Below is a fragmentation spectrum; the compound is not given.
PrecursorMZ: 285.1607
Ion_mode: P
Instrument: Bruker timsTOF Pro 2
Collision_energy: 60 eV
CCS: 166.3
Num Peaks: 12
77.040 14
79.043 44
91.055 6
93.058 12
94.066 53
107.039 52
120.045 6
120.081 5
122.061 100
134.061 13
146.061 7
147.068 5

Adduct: [M+H]+
Formula: C17H20N2O2
Smiles: c1(CC)[nH]ccc1C(=O)N1CC(C)Oc2cc(C)ccc21
